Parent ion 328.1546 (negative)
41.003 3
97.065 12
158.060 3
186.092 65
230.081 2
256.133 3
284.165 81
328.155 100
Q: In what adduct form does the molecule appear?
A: [M-H]-
Q: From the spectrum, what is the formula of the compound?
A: C19H23NO4
Q: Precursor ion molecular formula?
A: C19H22NO4-
Q: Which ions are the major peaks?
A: 284.165 C18H22NO2-, 256.133 C16H18NO2-, 186.092 C12H12NO-, 97.065 C6H9O-
Q: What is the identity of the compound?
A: 3,3-dimethyl-5-oxo-5-(6,7,8,9-tetrahydrodibenzo[b,d]furan-2-ylamino)pentanoic acid
Q: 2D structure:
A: CC(C)(CC(=O)O)CC(=O)Nc1ccc2oc3c(c2c1)CCCC3
Q: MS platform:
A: Orbitrap ID-X
Q: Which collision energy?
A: NCE 20/45/60 merged
